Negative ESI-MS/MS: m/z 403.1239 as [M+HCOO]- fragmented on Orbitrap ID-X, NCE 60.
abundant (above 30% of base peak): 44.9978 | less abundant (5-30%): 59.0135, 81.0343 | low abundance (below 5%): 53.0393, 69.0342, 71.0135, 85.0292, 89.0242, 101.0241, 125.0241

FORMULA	C16H22O9
FRAGMENTS	81.0343 C5H5O-, 59.0135 C2H3O2-, 44.9978 CHO2-
CLASS	Organic oxygen compounds > Organooxygen compounds > Carbohydrates and carbohydrate conjugates
GROUPS	lactone, alcohol, glycoside
SMILES	C=CC1C(OC2OC(CO)C(O)C(O)C2O)OC=C2C(=O)OCCC21
NAME	Sweroside
